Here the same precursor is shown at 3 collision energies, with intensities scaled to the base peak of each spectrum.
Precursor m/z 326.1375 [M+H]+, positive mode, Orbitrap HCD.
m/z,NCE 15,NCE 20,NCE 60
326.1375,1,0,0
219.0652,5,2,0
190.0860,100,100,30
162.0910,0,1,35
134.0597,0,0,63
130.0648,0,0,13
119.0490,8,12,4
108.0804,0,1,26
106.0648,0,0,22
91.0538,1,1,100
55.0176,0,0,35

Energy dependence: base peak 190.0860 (C11H12NO2+) at low CE -> 91.0538 (C7H7+) at high CE.
Fragments: 190.0860 C11H12NO2+, 162.0910 C10H12NO+, 134.0597 C8H8NO+, 130.0648 C9H8N+, 119.0490 C8H7O+, 108.0804 C7H10N+, 106.0648 C7H8N+, 91.0538 C7H7+
Formula: C19H19NO4
Smiles: O=C(CCC(=O)Nc1ccccc1C)OCC(=O)c1ccccc1
